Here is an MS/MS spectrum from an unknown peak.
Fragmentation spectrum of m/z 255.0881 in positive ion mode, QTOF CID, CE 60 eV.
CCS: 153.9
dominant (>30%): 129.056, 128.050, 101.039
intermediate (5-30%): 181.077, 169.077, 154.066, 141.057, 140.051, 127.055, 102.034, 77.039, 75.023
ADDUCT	[M+H]+
FORMULA	C13H10N4O2
GROUPS	carboxylic acid, benzene ring, pyridine
SMILES	Cc1c(C(=O)O)nnn1-c1cccc2cccnc12
NAME	5-methyl-1-(quinolin-8-yl)-1H-1,2,3-triazole-4-carboxylic acid
